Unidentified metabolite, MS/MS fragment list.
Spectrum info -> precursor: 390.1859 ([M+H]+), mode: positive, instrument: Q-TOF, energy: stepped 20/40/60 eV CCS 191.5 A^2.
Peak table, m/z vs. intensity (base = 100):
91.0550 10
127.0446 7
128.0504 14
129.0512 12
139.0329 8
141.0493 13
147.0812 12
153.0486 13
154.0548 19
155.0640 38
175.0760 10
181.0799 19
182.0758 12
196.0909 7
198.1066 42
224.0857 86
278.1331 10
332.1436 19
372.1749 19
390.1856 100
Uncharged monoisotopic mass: 389.1773
Annotated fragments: 372.1749 C20H26N3O2S+; 224.0857 C10H14N3OS+; 198.1066 C9H16N3S+; 181.0799 C9H13N2S+; 155.0640 C7H11N2S+
What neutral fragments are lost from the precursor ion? H2O (water) to 372.1749
Composition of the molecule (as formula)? C20H27N3O3S
Double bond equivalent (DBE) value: 9
Can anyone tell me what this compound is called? 1-[4-(5-ethyl-1,3-thiazol-2-yl)piperazin-1-yl]-3-hydroxy-3-methyl-2-phenoxybutan-1-one
Report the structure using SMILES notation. CCc1cnc(N2CCN(C(=O)C(Oc3ccccc3)C(C)(C)O)CC2)s1
